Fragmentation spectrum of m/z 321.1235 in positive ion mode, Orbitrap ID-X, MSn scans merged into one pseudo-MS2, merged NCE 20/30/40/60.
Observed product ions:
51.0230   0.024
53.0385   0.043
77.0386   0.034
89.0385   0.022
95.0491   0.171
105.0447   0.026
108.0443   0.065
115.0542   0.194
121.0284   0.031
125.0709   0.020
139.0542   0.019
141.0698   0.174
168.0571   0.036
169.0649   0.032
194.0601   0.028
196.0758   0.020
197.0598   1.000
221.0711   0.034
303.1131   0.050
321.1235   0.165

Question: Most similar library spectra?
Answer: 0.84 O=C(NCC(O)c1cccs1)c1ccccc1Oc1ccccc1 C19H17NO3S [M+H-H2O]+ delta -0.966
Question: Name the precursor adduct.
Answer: [M+H]+
Question: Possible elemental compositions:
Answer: C19H16N2O3 (+0.4 ppm), C11H17F5N2O3 (+0.9 ppm), C13H21ClF4O2 (-1.2 ppm), C17H21O4P (-4.8 ppm); 28 CHNOPSFCl formulas within 5 ppm
Question: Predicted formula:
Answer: C19H16N2O3
Question: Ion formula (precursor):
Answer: C19H17N2O3+
Question: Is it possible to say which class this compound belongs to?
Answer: Benzenoids > Benzene and substituted derivatives > Diphenylethers
Question: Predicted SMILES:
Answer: Cc1ccc(C=NNC(=O)c2ccccc2Oc2ccccc2)o1
